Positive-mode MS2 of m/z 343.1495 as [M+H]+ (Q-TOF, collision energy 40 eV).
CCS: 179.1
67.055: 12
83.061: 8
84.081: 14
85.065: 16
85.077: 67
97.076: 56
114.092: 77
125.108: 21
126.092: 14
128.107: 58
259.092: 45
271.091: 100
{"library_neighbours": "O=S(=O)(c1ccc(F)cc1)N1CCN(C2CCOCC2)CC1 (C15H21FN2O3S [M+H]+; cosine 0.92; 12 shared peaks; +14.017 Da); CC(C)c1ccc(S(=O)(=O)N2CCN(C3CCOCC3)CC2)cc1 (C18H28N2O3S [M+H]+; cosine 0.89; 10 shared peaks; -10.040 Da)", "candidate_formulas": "C16H23FN2O3S (+2.6 ppm), C15H28ClFO3S (-2.8 ppm), C13H28Cl2N4S (+3.1 ppm), C17H24FO4P (+7.6 ppm); 62 CHNOPSFCl formulas within 10 ppm", "formula": "C16H23FN2O3S", "fragments": "271.091 C12H16FN2O2S+, 114.092 C6H12NO+, 85.077 C4H9N2+", "smiles": "Cc1ccc(S(=O)(=O)N2CCN(C3CCOCC3)CC2)cc1F"}
